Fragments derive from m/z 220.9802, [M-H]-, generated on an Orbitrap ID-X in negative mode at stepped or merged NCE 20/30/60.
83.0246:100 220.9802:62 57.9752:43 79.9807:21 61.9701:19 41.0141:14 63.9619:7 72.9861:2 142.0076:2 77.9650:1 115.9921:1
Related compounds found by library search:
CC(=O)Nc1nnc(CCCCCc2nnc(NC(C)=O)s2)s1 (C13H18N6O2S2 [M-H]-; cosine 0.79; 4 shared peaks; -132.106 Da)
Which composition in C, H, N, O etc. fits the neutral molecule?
C4H6N4O3S2
Fragment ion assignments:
79.9807 H2NO2S-; 63.9619 O2S-; 61.9701 NOS-
Note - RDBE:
4
Exam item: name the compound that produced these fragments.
acetazolamide
Structure, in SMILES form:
CC(=O)Nc1nnc(S(N)(=O)=O)s1
